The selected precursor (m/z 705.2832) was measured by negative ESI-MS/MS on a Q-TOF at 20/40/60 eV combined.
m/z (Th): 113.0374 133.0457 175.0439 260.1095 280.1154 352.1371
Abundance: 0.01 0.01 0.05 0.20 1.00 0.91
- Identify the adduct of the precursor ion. [2M-H]-
- Molecule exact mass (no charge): 353.1439
- Give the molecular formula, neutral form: C18H21F2NO4
- Elucidated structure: O=C(O)CCN(CC1CCCO1)C(=O)C1CC1c1cccc(F)c1F
- Substance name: 3-{1-[2-(2,3-difluorophenyl)cyclopropyl]-N-[(oxolan-2-yl)methyl]formamido}propanoic acid
